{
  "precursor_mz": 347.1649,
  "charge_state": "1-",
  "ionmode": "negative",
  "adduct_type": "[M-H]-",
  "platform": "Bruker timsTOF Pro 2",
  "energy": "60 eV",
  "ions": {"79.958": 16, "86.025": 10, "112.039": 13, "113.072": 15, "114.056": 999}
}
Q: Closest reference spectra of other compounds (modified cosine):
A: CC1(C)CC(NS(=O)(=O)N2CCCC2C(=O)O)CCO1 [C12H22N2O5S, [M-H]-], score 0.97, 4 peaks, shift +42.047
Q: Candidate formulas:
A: C15H28N2O5S (+0.8 ppm), C11H19F3N10 (-7.0 ppm), C17H26F2O5 (-7.6 ppm), C13H27F3N2O3S (+7.8 ppm); 51 CHNOPSFCl formulas within 10 ppm
Q: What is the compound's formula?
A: C15H28N2O5S
Q: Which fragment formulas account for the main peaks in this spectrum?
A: 114.056 C5H8NO2-
Q: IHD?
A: 3
Q: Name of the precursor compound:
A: 1-{[(2-tert-butyloxan-3-yl)methyl]sulfamoyl}pyrrolidine-2-carboxylic acid
Q: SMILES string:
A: CC(C)(C)C1OCCCC1CNS(=O)(=O)N1CCCC1C(=O)O
